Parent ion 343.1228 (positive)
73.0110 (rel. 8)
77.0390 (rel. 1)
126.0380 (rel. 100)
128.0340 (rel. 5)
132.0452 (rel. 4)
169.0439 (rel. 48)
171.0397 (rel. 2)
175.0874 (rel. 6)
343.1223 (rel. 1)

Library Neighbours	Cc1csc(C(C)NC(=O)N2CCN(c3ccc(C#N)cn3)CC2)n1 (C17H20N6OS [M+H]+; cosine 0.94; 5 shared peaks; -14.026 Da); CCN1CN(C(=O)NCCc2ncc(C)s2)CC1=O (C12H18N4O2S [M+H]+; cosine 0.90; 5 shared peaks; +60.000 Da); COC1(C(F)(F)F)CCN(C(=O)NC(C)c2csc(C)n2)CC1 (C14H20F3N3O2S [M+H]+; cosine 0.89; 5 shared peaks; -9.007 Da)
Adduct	[M+H]+
Candidate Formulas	C17H18N4O2S (+1.4 ppm), C10H15FN10OS (+5.9 ppm), C11H20ClF5N2O2 (+6.4 ppm); 78 CHNOPSFCl formulas within 10 ppm
Formula	C17H18N4O2S
Rdbe	11
Groups	nitrile; urea; benzene ring; thiazole
Smiles	Cc1csc(C(C)NC(=O)N2CC(Oc3ccc(C#N)cc3)C2)n1
Instrument	Bruker timsTOF Pro 2
Collision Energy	20/40/60 eV combined
Ccs	191.4
